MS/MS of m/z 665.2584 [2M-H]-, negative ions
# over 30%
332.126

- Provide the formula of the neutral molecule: C16H19N3O5
- Instrument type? Bruker timsTOF Pro 2
- Which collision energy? 20 eV
- CCS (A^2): 251.8
